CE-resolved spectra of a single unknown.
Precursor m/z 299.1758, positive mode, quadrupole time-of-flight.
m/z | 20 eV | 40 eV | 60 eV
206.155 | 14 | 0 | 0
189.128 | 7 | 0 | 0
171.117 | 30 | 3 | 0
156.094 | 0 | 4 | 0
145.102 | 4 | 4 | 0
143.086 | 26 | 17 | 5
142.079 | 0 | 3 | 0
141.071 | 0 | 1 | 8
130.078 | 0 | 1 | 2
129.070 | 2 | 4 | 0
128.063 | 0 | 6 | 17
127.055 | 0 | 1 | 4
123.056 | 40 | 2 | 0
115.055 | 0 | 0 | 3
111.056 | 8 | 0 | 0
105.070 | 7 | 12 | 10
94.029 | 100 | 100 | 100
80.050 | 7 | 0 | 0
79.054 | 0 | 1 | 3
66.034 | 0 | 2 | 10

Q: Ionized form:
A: [M+H]+
Q: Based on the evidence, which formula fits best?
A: C18H22N2O2
Q: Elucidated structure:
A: Cc1ccc(C2OCCCC2CNC(=O)c2ccc[nH]2)cc1
Q: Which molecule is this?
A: N-{[2-(4-methylphenyl)oxan-3-yl]methyl}-1H-pyrrole-2-carboxamide
